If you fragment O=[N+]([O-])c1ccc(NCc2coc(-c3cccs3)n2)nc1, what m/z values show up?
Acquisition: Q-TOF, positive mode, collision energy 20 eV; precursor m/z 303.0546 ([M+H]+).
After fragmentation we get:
303.0551 | 0.14
194.0565 | 0.25
164.0171 | 1.00
136.0219 | 0.34
110.9902 | 0.41
109.0109 | 0.26
Collision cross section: 165.8
